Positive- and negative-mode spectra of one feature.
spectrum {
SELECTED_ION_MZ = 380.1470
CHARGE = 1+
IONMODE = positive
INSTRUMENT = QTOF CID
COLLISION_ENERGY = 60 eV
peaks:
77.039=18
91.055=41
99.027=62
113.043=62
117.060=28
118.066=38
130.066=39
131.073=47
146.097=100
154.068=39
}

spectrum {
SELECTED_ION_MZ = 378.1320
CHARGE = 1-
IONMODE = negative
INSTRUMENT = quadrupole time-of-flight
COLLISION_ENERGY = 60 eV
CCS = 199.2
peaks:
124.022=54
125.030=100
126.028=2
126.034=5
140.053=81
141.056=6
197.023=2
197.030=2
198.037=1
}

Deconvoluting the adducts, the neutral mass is 379.1397 from 380.1470 as [M+H]+, 379.1393 from 378.1320 as [M-H]-.
1. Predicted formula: C18H25N3O2S2
2. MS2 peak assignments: from the [M-H]- precursor, 140.053 C7H10NS-, 125.030 C6H7NS-, 124.022 C6H6NS-
3. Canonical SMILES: CN1CCCc2ccc(S(=O)(=O)NCc3nc(C(C)(C)C)cs3)cc21
